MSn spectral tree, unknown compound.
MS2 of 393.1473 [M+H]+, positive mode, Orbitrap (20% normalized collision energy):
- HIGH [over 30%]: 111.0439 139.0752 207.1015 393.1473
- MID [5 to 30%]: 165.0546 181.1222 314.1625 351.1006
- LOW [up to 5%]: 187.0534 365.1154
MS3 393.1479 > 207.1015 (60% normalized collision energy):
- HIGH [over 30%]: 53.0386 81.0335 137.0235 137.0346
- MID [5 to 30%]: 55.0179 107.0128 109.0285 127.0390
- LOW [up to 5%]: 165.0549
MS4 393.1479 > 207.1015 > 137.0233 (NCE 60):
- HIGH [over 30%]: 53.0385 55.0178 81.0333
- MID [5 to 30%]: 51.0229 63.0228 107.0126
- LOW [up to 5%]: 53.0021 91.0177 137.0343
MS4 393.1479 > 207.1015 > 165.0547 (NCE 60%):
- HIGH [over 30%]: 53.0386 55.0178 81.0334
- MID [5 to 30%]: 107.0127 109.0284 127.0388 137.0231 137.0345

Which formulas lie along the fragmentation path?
C19H25N2O5S+ -(C7H10N2O2S)-> C12H15O3+ -(C3H6)-> C9H9O3+
{"formula": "C19H24N2O5S", "smiles": "CCCOc1ccc(C(=O)Nc2cccc(NS(C)(=O)=O)c2)cc1OCC"}
